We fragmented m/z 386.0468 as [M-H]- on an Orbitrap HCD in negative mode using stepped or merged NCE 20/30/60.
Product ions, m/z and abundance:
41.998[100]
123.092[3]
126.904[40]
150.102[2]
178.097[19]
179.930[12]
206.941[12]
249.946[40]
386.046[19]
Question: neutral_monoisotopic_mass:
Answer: 387.0556
Question: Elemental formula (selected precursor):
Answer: C13H17IN5O-
Question: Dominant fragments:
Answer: 249.946 C5H5IN3O-, 126.904 I-, 41.998 CNO-
Question: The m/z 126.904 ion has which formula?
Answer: I-
Question: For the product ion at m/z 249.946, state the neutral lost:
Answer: C8H12N2
Question: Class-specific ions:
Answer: 126.904 = iodide, 41.998 = cyanate
Question: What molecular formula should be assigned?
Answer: C13H18IN5O
Question: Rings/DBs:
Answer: 7
Question: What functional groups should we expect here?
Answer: amide, pyrazole
Question: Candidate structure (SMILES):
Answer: Cn1ncc(I)c1C(=O)NCc1cc(C(C)(C)C)n[nH]1
Question: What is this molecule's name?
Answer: N-[(5-tert-butyl-1H-pyrazol-3-yl)methyl]-4-iodo-1-methyl-1H-pyrazole-5-carboxamide
